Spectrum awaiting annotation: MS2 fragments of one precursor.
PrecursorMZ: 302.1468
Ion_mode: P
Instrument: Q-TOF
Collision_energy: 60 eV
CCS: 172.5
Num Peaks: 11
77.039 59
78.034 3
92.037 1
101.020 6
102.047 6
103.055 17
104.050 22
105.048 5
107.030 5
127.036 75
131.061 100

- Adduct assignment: [M+H]+
- Formula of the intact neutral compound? C17H17F2N3
- Give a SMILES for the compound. CCC(NCc1ccc2cn[nH]c2c1)c1cc(F)ccc1F
